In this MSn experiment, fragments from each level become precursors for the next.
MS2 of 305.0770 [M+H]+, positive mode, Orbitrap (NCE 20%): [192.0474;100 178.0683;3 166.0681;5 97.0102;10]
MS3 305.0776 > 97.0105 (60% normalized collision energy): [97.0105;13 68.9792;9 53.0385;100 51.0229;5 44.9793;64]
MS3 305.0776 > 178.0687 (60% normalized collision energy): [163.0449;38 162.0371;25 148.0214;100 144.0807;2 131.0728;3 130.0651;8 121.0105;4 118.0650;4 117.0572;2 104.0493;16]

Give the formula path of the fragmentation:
C15H17N2OS2+ -(C10H12N2OS)-> C5H5S+
Provide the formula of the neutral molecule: C15H16N2OS2. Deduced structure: CCc1cc2c(cc(C(=O)NCc3cccs3)n2C)s1. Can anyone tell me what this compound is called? 2-ETHYL-4-METHYL-N-[(THIOPHEN-2-YL)METHYL]-4H-THIENO[3,2-B]PYRROLE-5-CARBOXAMIDE.
